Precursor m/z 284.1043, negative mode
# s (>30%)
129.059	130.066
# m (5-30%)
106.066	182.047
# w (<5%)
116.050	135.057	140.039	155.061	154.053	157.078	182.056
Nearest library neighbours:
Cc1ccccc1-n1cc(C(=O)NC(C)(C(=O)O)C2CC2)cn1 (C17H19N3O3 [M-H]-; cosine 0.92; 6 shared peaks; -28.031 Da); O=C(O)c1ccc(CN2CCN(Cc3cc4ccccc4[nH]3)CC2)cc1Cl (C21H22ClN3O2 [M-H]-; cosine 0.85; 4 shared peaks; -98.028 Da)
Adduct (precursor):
[M-H]-
Possible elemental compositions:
C15H15N3O3 (+0.8 ppm), C8H15N9OS (-1.6 ppm), C8H12FN9O2 (+6.2 ppm); 29 CHNOPSFCl formulas within 10 ppm
Which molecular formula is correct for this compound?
C15H15N3O3
Putative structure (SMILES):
Cc1ccccc1-n1cc(C(=O)NC2(C(=O)O)CC2)cn1
Instrument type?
Bruker timsTOF Pro 2
Collision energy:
60 eV
Collision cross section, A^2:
177.0
